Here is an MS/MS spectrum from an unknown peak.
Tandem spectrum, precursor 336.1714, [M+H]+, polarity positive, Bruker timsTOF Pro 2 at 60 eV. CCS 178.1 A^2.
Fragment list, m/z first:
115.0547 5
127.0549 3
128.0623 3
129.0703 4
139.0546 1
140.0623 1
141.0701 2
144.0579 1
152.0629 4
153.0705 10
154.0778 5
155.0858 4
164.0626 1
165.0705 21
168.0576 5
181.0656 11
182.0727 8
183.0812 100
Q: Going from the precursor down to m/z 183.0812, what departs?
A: C7H11N3O
Q: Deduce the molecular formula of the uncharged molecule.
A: C20H21N3O2
Q: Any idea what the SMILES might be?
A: O=C(CCCn1ccnc1)NCc1ccc(-c2ccc(O)cc2)cc1
